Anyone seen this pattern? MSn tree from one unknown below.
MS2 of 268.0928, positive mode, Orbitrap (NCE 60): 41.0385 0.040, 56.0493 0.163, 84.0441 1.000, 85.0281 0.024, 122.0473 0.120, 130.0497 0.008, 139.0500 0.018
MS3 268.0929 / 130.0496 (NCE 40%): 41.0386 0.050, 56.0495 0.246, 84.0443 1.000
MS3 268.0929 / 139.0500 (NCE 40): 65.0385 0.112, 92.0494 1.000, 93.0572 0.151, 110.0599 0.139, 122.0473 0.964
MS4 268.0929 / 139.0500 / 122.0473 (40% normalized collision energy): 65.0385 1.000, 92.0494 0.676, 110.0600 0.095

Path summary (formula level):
C11H14N3O5+, minus C6H6N2O2 gives C5H8NO3+
C11H14N3O5+, minus C5H7NO3 gives C6H7N2O2+, minus HO gives C6H6N2O+
Precursor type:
[M+H]+
From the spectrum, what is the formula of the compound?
C11H13N3O5
Putative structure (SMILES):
NC(CCC(=O)Nc1ccc([N+](=O)[O-])cc1)C(=O)O
